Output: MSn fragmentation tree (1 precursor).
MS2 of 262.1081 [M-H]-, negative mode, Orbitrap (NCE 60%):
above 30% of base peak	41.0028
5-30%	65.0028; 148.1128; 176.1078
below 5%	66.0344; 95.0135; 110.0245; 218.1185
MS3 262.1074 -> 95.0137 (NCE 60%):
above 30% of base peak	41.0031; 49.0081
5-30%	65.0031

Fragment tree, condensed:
C14H16NO4- -(C9H13NO2)-> C5H3O2-
{"formula": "C14H17NO4", "smiles": "O=C(O)c1ccc(C(=O)N2CC3CCCCC3C2)o1"}
